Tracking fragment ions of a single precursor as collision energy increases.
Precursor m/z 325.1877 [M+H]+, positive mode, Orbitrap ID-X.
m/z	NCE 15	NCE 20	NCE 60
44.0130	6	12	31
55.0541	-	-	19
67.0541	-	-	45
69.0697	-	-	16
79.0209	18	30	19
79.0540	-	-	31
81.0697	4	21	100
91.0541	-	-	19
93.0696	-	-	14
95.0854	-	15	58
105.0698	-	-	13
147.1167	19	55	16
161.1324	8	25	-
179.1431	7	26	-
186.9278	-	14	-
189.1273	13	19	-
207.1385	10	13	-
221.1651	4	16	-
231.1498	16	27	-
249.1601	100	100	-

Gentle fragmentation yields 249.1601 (C14H21N2O2+) as the main ion, while stronger fragmentation makes 81.0697 (C6H9+) the main ion.
Determine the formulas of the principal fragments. 249.1601 C14H21N2O2+; 231.1498 C14H19N2O+; 221.1651 C13H21N2O+; 179.1431 C12H19O+; 161.1324 C12H17+; 95.0854 C7H11+; 81.0697 C6H9+; 69.0697 C5H9+. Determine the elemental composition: C15H24N4O4. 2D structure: NC(=O)c1noc(C(CCCC2CCCCC2)CC(=O)NO)n1.
